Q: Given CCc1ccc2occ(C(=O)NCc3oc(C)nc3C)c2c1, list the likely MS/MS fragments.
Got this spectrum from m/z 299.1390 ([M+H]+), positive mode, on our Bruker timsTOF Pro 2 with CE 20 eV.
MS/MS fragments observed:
MZ|I(rel)
299.1397|76
257.1291|46
240.1032|12
239.1185|4
173.0605|100
110.0606|7
109.0765|11
86.0611|4
